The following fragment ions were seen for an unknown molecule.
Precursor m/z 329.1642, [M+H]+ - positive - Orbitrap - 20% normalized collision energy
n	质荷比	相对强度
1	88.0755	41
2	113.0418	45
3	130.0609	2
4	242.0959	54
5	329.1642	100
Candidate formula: C14H24N4O3S. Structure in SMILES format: O=C1NCCN1C(=O)NCC1(N2CCOCC2)CCSCC1.
